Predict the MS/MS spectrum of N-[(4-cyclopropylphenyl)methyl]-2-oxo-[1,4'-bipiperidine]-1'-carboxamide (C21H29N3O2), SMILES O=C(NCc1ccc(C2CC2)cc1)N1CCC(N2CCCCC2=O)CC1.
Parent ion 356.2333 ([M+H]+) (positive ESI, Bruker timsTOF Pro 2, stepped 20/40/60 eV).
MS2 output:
- 82.0654 <2%> = C5H8N+
- 84.0810 <4%> = C5H10N+
- 91.0546 <19%> = C7H7+
- 100.0762 <4%> = C5H10NO+
- 115.0547 <5%> = C9H7+
- 116.0622 <10%> = C9H8+
- 129.0702 <4%> = C10H9+
- 131.0861 <100%> = C10H11+
- 138.0917 <5%> = C8H12NO+
- 183.1497 <5%> = C10H19N2O+
- 209.1289 <9%> = C11H17N2O2+
- 356.2337 <3%> = C21H30N3O2+
Ion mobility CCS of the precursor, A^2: 191.4
